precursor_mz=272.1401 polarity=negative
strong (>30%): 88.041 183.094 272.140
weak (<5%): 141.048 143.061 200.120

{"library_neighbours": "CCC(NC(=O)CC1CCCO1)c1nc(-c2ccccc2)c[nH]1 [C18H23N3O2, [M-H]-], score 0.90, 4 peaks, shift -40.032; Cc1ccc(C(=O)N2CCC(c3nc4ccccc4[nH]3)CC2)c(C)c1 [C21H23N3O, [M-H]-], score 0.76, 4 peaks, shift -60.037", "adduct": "[M-H]-", "neutral_mass": "273.1477", "formula": "C15H19N3O2", "precursor_ion": "C15H18N3O2-", "fragments": "183.094 C12H11N2-; 88.041 C3H6NO2-", "name": "2-methoxy-N-[1-(4-phenyl-1H-imidazol-2-yl)propyl]acetamide", "smiles": "CCC(NC(=O)COC)c1nc(-c2ccccc2)c[nH]1", "instrument": "Bruker timsTOF Pro 2", "collision_energy": "stepped 20/40/60 eV", "ccs": "168.6"}
